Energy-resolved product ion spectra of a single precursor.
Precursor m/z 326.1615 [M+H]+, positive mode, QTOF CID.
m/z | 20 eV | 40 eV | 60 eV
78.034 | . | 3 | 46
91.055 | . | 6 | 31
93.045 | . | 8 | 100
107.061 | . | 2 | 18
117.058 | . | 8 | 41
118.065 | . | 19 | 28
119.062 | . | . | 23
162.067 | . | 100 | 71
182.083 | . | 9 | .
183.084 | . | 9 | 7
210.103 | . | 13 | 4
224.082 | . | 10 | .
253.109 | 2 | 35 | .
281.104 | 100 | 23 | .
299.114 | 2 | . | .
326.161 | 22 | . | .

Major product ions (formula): 281.104 C15H13N4O2+, 253.109 C14H13N4O+, 162.067 C8H8N3O+, 119.062 C7H7N2+, 118.065 C8H8N+, 117.058 C8H7N+, 91.055 C7H7+
What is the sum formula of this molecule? C17H19N5O2
2D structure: CN(C)C(=O)c1cccc(NCCn2nc3ccccn3c2=O)c1
